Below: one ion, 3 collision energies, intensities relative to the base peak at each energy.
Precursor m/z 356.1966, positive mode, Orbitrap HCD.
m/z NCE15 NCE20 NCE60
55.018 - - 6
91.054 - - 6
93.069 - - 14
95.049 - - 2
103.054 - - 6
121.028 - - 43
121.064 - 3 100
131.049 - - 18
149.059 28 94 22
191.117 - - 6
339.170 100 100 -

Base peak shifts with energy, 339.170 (C20H23N2O3+) first, then 121.064 (C8H9O+) at the top of the ramp.
In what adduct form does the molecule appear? [M+NH4]+
Which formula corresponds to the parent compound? C20H22N2O3
Predicted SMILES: CCOc1ccccc1C(=O)Nc1ccc(C)c(N2CCCC2=O)c1
